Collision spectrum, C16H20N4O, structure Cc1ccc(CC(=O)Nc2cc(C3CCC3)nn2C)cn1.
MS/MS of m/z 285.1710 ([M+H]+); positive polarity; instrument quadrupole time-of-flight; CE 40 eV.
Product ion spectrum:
MZ = [124.0873, 134.0605, 257.1410, 150.0666, 106.0653, 152.1190, 107.0732, 83.0611, 108.0815, 98.0713, 107.0602, 178.0977, 109.0635]
intensity = [100, 39, 18, 17, 13, 8, 6, 4, 4, 3, 2, 2, 2]
assignment = ["C6H10N3+", "C8H8NO+", "C14H17N4O+", "C7H8N3O+", "C7H8N+", "C8H14N3+", "C7H9N+", "C4H7N2+", "C7H10N+", "C4H8N3+", "C6H7N2+", "C9H12N3O+", ""]
Ion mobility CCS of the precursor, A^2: 177.7
